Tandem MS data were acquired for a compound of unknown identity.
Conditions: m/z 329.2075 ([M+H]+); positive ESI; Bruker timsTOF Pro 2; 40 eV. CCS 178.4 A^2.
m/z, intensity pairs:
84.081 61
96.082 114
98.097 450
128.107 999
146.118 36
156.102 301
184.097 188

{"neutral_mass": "328.1998", "precursor_ion": "C16H29N2O5+", "diagnostic_ions": "84.081 = tetrahydropyridinium (piperidine type)", "formula": "C16H28N2O5", "smiles": "C1(OC)CCCCN(CC(=O)N2CCC(OCCO)CC2)C1=O"}
